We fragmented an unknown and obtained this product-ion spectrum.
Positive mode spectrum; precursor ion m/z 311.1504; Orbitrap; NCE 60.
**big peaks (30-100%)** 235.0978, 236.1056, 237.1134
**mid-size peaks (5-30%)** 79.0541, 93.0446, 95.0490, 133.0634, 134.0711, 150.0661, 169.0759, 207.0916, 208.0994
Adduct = [M+H]+
Fragments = 237.1134 C14H13N4+, 235.0978 C14H11N4+, 134.0711 C7H8N3+, 133.0634 C7H7N3+, 79.0541 C6H7+
Formula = C17H18N4O2
Groups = amide, benzene ring, pyridine, pyrazole
Smiles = CCOC(C(=O)Nc1cnc2n[nH]c(C)c2c1)c1ccccc1
